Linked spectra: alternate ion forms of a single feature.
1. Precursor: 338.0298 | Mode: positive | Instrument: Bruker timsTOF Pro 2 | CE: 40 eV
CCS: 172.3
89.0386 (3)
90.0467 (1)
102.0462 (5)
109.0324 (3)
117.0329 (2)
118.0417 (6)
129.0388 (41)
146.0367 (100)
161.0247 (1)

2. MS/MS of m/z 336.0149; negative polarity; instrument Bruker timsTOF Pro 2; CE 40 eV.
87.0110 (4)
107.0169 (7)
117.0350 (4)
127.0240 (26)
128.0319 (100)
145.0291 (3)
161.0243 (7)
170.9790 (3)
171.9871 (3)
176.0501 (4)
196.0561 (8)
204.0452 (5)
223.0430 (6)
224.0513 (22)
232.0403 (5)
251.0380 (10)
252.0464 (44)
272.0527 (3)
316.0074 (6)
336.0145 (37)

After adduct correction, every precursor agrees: 337.0225 from 338.0298 as [M+H]+; 337.0222 from 336.0149 as [M-H]-.
{"formula": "C15H9F2NO4S", "fragments": "from the [M-H]- precursor, 316.0074 C15H7FNO4S-, 171.9871 C6H3FNO2S-, 128.0319 C6H4F2N-, 117.0350 C8H5O-, 87.0110 C6HN-", "smiles": "O=c1ccc2cc(S(=O)(=O)Nc3c(F)cccc3F)ccc2o1", "name": "N-(2,6-difluorophenyl)-2-oxo-2H-chromene-6-sulfonamide"}
